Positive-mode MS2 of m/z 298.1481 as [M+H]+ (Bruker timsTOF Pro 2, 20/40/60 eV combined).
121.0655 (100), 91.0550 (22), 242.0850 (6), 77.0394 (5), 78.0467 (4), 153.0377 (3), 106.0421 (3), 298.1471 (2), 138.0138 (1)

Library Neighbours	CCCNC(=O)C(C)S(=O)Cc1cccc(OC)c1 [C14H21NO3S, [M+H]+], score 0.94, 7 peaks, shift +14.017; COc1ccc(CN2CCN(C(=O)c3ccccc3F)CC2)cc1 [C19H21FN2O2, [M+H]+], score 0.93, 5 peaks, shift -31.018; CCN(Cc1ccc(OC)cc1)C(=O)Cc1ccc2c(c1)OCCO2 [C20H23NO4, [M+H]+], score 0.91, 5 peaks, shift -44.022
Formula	C15H23NO3S
Fragments	242.0850 C11H16NO3S+; 121.0655 C8H9O+; 91.0550 C7H7+; 78.0467 C6H6+; 77.0394 C6H5+
Neutral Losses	C4H8 (butene) to 242.0850
Smiles	COc1cccc(CS(=O)C(C)C(=O)NC(C)(C)C)c1
